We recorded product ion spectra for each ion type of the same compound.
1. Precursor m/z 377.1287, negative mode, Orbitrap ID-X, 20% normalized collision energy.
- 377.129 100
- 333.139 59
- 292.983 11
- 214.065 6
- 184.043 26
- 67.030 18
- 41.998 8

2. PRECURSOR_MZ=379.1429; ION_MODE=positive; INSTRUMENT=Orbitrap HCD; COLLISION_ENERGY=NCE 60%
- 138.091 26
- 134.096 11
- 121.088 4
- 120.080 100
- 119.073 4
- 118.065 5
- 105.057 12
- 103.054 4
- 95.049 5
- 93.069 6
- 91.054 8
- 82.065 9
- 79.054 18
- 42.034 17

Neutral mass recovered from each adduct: 378.1360 from 377.1287 as [M-H]-, 378.1356 from 379.1429 as [M+H]+.
Formula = C17H22N4O4S
Fragments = from the [M-H]- precursor, 333.139 C16H21N4O2S-; 214.065 C8H12N3O2S-; 184.043 C8H10NO2S-; 67.030 C3H3N2-
Smiles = CN(C)c1cccc(S(=O)(=O)N2CCCC(n3cc(C(=O)O)cn3)C2)c1
